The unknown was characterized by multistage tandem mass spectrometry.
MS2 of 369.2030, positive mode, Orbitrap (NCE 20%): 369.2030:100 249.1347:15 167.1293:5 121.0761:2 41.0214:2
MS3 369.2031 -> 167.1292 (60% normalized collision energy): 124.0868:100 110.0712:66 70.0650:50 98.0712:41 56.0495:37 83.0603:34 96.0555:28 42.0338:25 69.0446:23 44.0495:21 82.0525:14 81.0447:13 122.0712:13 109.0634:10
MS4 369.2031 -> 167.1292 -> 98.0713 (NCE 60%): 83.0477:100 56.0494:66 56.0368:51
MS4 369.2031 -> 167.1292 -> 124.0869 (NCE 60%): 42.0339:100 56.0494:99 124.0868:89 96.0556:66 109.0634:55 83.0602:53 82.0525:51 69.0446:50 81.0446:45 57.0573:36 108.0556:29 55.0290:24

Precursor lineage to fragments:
C19H25N6O2+ -(C11H10N2O2)-> C8H15N4+ -(C4H7N)-> C4H8N3+
C19H25N6O2+ -(C11H10N2O2)-> C8H15N4+ -(C2H5N)-> C6H10N3+
1. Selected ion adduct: [M+H]+
2. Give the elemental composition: C19H24N6O2
3. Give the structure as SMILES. CN1C(=O)CC(C(=O)N2CCN(c3nccn3C)CC2)C1c1cccnc1
